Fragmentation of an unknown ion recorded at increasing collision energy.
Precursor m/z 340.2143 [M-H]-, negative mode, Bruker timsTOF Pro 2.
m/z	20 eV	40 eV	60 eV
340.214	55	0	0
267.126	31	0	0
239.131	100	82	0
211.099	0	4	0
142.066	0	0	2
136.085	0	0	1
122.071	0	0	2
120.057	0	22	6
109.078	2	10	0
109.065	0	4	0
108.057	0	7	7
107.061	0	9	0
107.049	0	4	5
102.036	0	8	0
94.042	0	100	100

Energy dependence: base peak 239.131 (C14H15N4-) at low CE -> 94.042 (C4H4N3-) at high CE.
Q: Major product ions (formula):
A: 267.126 C15H15N4O-, 239.131 C14H15N4-, 120.057 C6H6N3-, 94.042 C4H4N3-
Q: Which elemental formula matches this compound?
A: C19H27N5O
Q: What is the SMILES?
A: CCN(CC)C(=O)C(c1ccccc1)N1CCC(c2nnc[nH]2)CC1
